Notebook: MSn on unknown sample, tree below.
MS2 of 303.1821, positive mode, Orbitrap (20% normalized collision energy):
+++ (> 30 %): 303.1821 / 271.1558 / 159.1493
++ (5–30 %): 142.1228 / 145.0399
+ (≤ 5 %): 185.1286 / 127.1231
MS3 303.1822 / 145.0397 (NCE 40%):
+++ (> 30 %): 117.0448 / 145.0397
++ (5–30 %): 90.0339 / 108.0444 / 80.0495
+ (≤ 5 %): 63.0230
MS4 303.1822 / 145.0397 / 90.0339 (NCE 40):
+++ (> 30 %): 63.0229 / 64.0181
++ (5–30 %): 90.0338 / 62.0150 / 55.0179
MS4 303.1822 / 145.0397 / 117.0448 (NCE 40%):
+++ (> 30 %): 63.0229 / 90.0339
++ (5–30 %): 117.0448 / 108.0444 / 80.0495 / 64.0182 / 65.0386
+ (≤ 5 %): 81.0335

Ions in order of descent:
C16H23N4O2+, minus C8H18N2O gives C8H5N2O+, minus C2HNO gives C6H4N+
C16H23N4O2+, minus C8H18N2O gives C8H5N2O+, minus CO gives C7H5N2+
By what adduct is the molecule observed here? [M+H]+
Elemental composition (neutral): C16H22N4O2
SMILES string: COCC1(CNC(=O)c2c[nH]c3ncccc23)CCNCC1
